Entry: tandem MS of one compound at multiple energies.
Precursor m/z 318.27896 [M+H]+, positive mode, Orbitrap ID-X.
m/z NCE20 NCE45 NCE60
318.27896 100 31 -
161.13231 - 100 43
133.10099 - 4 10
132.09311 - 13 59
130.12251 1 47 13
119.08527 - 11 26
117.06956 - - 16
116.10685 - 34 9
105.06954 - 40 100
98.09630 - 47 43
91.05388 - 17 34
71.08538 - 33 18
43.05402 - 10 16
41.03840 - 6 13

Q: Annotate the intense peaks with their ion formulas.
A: 161.13231 C12H17+, 133.10099 C10H13+, 132.09311 C10H12+, 130.12251 C7H16NO+, 119.08527 C9H11+, 117.06956 C9H9+, 116.10685 C6H14NO+, 98.09630 C6H12N+
Q: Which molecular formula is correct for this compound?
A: C21H35NO
Q: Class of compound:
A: Phenylpropanes
Q: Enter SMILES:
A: CCC(C)(C)c1ccc(CC(C)CN2CC(C)OC(C)C2)cc1
Q: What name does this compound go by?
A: Amorolfine
